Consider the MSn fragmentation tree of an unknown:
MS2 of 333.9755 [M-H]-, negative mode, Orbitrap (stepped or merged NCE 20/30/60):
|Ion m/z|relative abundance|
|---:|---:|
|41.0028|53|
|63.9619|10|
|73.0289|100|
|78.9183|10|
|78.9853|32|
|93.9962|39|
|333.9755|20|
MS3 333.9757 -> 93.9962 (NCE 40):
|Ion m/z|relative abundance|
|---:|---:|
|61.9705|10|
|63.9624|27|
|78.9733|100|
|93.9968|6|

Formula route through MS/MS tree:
C11H13BrNO4S- -(C10H9BrO2)-> CH4NO2S-
Chemical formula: C11H14BrNO4S. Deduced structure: COC(=O)CC(NS(C)(=O)=O)c1ccc(Br)cc1.
